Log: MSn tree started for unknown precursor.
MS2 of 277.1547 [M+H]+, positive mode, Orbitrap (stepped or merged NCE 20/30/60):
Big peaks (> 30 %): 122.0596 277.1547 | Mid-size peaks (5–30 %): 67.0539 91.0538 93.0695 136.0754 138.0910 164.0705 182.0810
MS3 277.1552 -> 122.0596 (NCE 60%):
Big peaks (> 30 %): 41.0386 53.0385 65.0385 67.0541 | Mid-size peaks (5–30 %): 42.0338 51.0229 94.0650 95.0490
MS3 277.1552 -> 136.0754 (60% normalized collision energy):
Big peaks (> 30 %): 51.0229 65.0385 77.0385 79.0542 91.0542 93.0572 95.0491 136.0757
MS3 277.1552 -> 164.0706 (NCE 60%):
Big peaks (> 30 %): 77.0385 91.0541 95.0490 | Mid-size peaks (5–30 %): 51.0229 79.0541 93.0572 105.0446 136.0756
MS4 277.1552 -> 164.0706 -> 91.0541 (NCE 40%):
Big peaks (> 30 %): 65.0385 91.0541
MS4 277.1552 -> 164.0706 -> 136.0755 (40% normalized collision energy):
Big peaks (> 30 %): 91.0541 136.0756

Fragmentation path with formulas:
C15H21N2O3+ -(C8H13NO2)-> C7H8NO+
C15H21N2O3+ -(C7H11NO2)-> C8H10NO+
C15H21N2O3+ -(C6H11NO)-> C9H10NO2+ -(C2H3NO2)-> C7H7+
C15H21N2O3+ -(C6H11NO)-> C9H10NO2+ -(CO)-> C8H10NO+
Which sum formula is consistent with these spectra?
C15H20N2O3
Please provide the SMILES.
Cc1cc(C(=O)N2CCC3(CC2)CC3C(=O)O)c(C)[nH]1
